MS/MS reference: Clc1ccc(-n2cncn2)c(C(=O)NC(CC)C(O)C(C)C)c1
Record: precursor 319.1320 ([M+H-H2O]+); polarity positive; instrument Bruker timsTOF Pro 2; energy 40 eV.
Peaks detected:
DOMINANT [> 30 %]: 206.0117 [C9H5ClN3O+]
INTERMEDIATE [5–30 %]: 97.1013 [C7H13+]; 123.9951 [C6H3ClN+]; 179.0014; 205.0298 [C9H6ClN4+]
MINOR [≤ 5 %]: 69.0685 [C5H9+]
Ion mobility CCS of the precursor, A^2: 172.1
